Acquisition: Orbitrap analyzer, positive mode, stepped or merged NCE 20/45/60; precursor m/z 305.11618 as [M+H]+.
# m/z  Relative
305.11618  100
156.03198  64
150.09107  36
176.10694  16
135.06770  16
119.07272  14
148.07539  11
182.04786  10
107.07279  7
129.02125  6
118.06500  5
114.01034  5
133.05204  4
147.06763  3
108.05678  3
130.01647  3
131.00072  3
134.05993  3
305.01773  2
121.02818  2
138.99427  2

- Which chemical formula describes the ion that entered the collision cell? C15H18ClN4O+
- Peak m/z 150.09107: C9H12NO+
- Which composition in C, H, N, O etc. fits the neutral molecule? C15H17ClN4O
- What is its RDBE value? 9
- Functional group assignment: methoxy, aniline nitrogen, benzene ring, piperazine, pyrimidine, aryl chloride
- Putative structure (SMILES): COc1cccc(N2CCN(c3ncc(Cl)cn3)CC2)c1
- Proper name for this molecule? 5-chloro-2-[4-(3-methoxyphenyl)piperazin-1-yl]pyrimidine
